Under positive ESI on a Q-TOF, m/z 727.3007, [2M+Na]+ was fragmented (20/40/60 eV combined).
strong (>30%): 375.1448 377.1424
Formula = C18H25ClN2O3
